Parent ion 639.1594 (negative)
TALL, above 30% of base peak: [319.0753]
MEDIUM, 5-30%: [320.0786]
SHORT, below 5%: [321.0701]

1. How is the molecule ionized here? [2M-H]-
2. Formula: C15H16N2O4S
3. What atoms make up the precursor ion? C30H31N4O8S2-
4. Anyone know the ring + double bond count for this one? 9
5. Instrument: Bruker timsTOF Pro 2
6. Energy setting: 20 eV
7. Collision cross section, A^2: 225.7
